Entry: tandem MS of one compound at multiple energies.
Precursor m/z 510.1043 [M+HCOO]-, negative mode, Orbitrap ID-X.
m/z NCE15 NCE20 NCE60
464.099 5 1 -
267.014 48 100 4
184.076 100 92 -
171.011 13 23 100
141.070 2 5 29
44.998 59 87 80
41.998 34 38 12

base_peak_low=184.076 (C12H10NO-); base_peak_high=171.011 (C7H7O3S-)
FRAGMENTS: 267.014 C12H11O3S2-, 184.076 C12H10NO-, 171.011 C7H7O3S-, 141.070 C11H9-, 41.998 CNO-
FORMULA: C25H23NO4S2
SMILES: COc1ccc(S(=O)(=O)C(CNC(=O)Cc2cccc3ccccc23)c2cccs2)cc1
